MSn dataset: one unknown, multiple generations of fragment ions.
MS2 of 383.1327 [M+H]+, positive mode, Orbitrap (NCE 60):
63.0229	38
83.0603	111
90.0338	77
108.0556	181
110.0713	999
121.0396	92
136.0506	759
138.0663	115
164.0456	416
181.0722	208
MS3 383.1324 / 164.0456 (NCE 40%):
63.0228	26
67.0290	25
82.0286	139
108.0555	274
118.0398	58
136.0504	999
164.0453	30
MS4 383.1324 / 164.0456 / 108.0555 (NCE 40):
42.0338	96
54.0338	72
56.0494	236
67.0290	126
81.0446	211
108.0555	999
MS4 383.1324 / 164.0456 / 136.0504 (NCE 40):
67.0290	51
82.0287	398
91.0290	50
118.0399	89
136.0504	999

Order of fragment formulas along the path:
C15H15N10O3+, minus C8H9N7O gives C7H6N3O2+, minus C2O2 gives C5H6N3+
C15H15N10O3+, minus C8H9N7O gives C7H6N3O2+, minus CO gives C6H6N3O+
Question: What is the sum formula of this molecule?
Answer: C15H14N10O3
Question: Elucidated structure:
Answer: c1(C(=O)NCC2(c3nccn3C)NC(=O)NC2=O)ccc(-c2nn[nH]n2)cn1
